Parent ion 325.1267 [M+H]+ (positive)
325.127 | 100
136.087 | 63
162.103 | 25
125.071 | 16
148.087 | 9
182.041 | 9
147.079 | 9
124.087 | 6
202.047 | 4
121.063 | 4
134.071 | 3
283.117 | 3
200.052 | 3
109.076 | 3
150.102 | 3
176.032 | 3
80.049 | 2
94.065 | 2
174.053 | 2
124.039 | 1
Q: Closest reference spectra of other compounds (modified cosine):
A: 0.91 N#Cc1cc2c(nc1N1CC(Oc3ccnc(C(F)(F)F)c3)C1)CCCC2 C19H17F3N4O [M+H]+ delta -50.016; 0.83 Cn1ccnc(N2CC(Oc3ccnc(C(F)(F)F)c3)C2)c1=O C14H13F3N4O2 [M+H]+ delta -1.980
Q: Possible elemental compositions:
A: C17H21FO3S (-0.4 ppm), C15H15F3N4O (-1.1 ppm), C16H20O7 (-4.6 ppm), C12H16F4N4O2 (-4.7 ppm); 28 CHNOPSFCl formulas within 5 ppm
Q: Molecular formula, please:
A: C15H15F3N4O
Q: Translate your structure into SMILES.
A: CCc1cnc(N2CC(Oc3ccnc(C(F)(F)F)c3)C2)nc1
Q: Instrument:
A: Orbitrap ID-X
Q: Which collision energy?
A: merged NCE 20/45/60
